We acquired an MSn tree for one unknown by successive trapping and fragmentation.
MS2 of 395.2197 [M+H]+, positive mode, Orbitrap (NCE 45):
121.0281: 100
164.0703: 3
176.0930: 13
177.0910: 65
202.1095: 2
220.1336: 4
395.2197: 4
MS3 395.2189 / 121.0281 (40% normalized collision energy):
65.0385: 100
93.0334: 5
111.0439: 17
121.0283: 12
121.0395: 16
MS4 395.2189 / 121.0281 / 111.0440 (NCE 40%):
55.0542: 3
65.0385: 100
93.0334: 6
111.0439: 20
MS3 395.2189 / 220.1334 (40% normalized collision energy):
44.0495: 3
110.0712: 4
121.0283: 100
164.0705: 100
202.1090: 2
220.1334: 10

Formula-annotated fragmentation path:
C21H27N6O2+, minus C14H22N6 gives C7H5O2+
C21H27N6O2+, minus C8H9N5 gives C13H18NO2+
Identify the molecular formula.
C21H26N6O2
Annotated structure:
n1cnc(NCCNC(=O)c2ccc(OCCCC)cc2)cc1-n1ccnc1C
